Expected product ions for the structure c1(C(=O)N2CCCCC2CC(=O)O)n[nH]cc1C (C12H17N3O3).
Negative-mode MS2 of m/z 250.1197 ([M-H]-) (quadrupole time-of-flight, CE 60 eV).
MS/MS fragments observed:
mz         rel. int.  Annotation
--------------------------------
81.045     100        C4H5N2-
106.043    22
134.037    6          C6H4N3O-
Ion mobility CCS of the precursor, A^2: 168.7
